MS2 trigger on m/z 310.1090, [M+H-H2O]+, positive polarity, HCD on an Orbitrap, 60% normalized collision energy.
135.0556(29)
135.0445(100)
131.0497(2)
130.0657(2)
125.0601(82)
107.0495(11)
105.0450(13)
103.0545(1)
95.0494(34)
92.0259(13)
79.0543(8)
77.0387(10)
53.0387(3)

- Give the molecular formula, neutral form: C18H17NO5
- Which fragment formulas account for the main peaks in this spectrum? 135.0445 C8H7O2+, 107.0495 C7H7O+, 95.0494 C6H7O+, 92.0259 C6H4O+, 77.0387 C6H5+
- Putative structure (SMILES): COc1cccc(C(=O)NCC(O)c2ccc(-c3ccco3)o2)c1
